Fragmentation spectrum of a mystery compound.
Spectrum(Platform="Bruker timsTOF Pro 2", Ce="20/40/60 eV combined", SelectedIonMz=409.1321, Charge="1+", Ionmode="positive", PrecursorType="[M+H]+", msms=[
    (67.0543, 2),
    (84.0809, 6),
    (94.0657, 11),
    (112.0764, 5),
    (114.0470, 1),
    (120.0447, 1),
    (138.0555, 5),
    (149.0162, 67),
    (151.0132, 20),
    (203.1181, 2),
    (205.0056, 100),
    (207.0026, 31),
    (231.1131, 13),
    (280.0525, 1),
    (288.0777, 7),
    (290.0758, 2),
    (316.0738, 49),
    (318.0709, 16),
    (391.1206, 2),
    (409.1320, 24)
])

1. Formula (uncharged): C23H21ClN2O3
2. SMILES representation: O=C(Nc1ccccc1)C1CCCN(C(=O)c2ccc(-c3ccccc3Cl)o2)C1
